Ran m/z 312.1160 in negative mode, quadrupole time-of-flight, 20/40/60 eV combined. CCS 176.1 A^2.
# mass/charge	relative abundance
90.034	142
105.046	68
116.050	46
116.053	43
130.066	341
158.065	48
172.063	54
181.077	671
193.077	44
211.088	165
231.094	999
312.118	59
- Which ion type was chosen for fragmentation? [M-H]-
- Monoisotopic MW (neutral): 313.1227
- Composition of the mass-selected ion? C17H15FN3O2-
- Major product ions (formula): 105.046 C6H5N2-
- What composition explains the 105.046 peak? C6H5N2-
- Going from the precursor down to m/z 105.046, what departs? C11H10FNO2
- Which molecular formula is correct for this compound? C17H16FN3O2
- Calc. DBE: 11
- Predicted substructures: amide, benzene ring, pyrazole, aryl fluoride, alkyne
- Any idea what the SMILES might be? C#CCNC(=O)C1CCOC1c1cnn(-c2ccccc2F)c1
